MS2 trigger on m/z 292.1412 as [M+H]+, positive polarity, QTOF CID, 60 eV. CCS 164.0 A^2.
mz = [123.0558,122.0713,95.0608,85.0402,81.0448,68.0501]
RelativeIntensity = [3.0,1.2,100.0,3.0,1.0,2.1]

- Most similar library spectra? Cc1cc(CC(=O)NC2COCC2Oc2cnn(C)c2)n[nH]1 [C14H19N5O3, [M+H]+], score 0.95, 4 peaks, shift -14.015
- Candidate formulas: C13H17N5O3 (+2.7 ppm), C13H25NO2S2 (+4.3 ppm), C8H17F4N5O2 (+7.2 ppm), C10H21N5O3S (-8.9 ppm); 18 CHNOPSFCl formulas within 10 ppm
- So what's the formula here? C13H17N5O3
- Molecular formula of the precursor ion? C13H18N5O3+
- Main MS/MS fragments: 123.0558 C6H7N2O+, 95.0608 C5H7N2+
- Which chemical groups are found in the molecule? amide, pyrazole
- Report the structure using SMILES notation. Cn1ccc(CC(=O)NC2COCC2Oc2cn[nH]c2)n1
- Name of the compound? 2-(1-methyl-1H-pyrazol-3-yl)-N-[(3S,4S)-4-(1H-pyrazol-4-yloxy)oxolan-3-yl]acetamide
